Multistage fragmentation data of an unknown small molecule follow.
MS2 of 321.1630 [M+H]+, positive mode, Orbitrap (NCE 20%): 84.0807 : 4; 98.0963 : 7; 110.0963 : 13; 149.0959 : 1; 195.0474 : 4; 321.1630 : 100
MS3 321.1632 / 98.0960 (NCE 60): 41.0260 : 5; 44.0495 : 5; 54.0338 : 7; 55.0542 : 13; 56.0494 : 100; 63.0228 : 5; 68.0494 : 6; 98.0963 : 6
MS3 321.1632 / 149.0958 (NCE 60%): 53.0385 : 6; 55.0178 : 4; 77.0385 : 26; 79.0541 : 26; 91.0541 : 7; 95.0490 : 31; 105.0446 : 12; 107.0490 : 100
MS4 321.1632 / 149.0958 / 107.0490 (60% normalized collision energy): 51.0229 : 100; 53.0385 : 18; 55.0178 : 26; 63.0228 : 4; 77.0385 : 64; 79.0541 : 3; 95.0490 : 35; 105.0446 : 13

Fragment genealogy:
C17H25N2O2S+, minus C11H13NO2S gives C6H12N+
Which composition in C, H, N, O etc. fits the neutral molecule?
C17H24N2O2S
Q: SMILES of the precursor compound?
O=S(=O)(c1ccc2c(c1)CCCC2)N1CC(N2CCCC2)C1
